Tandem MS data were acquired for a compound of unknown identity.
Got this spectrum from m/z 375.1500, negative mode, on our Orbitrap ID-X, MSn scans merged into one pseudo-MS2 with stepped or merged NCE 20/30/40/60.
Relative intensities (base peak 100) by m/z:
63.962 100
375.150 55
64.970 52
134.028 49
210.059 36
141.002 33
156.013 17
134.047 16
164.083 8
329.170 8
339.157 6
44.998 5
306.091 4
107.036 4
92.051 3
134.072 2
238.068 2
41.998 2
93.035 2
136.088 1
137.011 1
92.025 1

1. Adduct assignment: [M-H]-
2. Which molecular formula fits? C18H24N4O3S
3. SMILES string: Cn1cc(CCCNC(=O)c2cccc(S(=O)(=O)N3CCCC3)c2)cn1
